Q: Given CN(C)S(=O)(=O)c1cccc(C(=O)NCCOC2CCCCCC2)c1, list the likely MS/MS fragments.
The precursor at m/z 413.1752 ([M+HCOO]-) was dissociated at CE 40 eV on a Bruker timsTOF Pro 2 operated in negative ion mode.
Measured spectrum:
108.012 (int. 100)(C2H6NO2S-) 111.081 (int. 42)(C7H11O-) 113.097 (int. 12)(C7H13O-) 184.044 (int. 89)(C8H10NO2S-) 210.023 (int. 12)(C9H8NO3S-) 253.065 (int. 51)(C11H13N2O3S-) 324.128 (int. 12)(C16H22NO4S-) 367.170 (int. 94)(C18H27N2O4S-)
CCS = 199.4
